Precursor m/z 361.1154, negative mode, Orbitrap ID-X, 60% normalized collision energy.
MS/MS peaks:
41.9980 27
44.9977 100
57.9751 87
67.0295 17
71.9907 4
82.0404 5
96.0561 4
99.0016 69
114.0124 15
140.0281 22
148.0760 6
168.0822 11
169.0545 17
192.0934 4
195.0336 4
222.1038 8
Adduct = [M+HCOO]-
Formula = C13H18F2N4OS
Smiles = Cc1nnc(N2CC(NC(=O)C3CCC(F)(F)CC3)C2)s1
Name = 4,4-Difluoro-N-[1-(5-methyl-1,3,4-thiadiazol-2-yl)azetidin-3-yl]cyclohexane-1-carboxamide
